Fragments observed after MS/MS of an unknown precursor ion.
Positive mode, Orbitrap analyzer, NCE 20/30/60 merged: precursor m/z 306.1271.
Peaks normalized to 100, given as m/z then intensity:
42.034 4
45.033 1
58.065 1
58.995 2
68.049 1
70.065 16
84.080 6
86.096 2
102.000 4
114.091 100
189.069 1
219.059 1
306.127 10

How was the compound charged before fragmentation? [M+H]+. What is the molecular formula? C15H19N3O2S. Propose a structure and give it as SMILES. Cc1ccc(-c2nnc(SCCN3CCOCC3)o2)cc1.
